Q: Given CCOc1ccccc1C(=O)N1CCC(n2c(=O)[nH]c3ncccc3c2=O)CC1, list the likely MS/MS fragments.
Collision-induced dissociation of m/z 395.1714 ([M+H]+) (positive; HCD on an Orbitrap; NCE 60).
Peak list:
| m/z | rel. int. |
|---|---|
| 121.064 | 999 |
| 121.028 | 621 |
| 131.049 | 208 |
| 93.070 | 195 |
| 149.059 | 139 |
| 103.054 | 117 |
| 91.054 | 88 |
| 55.018 | 53 |
| 65.038 | 43 |
| 95.049 | 41 |
